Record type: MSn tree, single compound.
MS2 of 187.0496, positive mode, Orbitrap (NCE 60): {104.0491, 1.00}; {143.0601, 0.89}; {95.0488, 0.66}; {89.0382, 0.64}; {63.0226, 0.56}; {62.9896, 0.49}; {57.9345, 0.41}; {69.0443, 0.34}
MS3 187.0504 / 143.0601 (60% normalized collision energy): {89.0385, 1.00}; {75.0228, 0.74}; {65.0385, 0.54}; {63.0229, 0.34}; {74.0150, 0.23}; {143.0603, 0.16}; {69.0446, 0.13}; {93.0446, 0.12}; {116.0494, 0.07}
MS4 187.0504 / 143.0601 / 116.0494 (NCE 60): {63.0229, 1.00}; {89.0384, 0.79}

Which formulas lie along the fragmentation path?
C10H7N2O2+, minus CO2 gives C9H7N2+, minus CHN gives C8H6N+
ADDUCT: [M+H-H2O]+
FORMULA: C10H8N2O3
SMILES: O=C(O)c1cc(-n2ccnc2)ccc1O
